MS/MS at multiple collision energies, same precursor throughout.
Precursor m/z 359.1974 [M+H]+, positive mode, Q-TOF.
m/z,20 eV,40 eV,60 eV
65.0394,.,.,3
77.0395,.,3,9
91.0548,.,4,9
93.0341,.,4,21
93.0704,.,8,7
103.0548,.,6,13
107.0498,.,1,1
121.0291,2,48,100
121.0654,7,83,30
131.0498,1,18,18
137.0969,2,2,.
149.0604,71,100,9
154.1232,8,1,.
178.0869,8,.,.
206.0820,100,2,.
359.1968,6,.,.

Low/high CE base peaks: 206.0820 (C11H12NO3+) / 121.0291 (C7H5O2+).
Major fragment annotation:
206.0820 C11H12NO3+; 149.0604 C9H9O2+; 131.0498 C9H7O+; 121.0654 C8H9O+; 121.0291 C7H5O2+; 103.0548 C8H7+; 93.0341 C6H5O+
MolecularFormula:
C20H26N2O4
What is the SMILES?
CCOc1ccccc1C(=O)NCC(=O)NC1C2CCOC2C12CCC2
What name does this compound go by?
2-[(2-ethoxyphenyl)formamido]-N-{4-oxaspiro[bicyclo[3.2.0]heptane-6,1'-cyclobutan]-7-yl}acetamide
